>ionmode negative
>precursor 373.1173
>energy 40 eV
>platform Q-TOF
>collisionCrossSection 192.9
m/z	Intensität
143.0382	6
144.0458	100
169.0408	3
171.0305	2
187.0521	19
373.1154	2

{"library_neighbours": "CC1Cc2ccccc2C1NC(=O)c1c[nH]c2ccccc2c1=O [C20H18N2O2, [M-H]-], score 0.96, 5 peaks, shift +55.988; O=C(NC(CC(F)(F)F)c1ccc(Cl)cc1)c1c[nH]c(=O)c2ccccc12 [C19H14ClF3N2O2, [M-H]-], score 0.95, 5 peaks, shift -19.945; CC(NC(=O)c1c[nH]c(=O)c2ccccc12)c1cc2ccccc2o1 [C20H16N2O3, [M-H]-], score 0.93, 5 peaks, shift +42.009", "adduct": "[M-H]-", "formula": "C20H17F3N2O2", "fragments": "187.0521 C10H7N2O2-, 144.0458 C9H6NO-, 143.0382 C9H5NO-", "rdbe": "12", "groups": "amide; benzene ring; pyridine; trifluoromethyl", "smiles": "FC(F)(F)CC(NC(=O)c1c[nH]c(=O)c2ccccc12)c1ccc(C)cc1", "name": "1-oxo-N-[3,3,3-trifluoro-1-(4-methylphenyl)propyl]-1,2-dihydroisoquinoline-4-carboxamide"}
